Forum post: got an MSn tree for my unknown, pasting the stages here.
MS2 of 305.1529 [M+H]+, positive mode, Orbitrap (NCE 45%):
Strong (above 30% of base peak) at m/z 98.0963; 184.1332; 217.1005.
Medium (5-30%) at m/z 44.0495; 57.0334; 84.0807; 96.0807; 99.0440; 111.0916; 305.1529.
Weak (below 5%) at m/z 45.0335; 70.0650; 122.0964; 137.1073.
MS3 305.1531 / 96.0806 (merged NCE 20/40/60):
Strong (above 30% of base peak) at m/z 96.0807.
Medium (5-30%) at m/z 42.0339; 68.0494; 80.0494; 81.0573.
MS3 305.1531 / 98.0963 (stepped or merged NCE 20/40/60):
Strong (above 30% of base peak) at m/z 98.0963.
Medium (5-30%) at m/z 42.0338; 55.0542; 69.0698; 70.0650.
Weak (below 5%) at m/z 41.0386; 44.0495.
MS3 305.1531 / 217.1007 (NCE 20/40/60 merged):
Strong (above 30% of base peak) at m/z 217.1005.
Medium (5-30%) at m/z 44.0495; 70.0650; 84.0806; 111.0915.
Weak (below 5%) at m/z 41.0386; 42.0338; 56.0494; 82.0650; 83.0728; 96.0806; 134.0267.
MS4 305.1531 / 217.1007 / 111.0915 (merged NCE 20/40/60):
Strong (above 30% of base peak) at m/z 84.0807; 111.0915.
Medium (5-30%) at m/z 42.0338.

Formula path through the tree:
C13H25N2O4S+, minus C7H15NO4S gives C6H10N+
C13H25N2O4S+, minus C7H13NO4S gives C6H12N+
C13H25N2O4S+, minus C4H8O2 gives C9H17N2O2S+, minus C3H6O2S gives C6H11N2+
1. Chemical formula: C13H24N2O4S
2. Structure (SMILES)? O=S(=O)(NC1CCCN(CC2COCCO2)C1)C1CC1
